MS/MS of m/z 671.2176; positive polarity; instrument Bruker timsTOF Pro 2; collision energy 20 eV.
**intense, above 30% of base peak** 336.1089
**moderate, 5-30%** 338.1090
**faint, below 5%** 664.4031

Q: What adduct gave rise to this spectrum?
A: [2M+H]+
Q: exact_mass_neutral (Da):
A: 335.1037
Q: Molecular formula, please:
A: C16H18ClN3O3
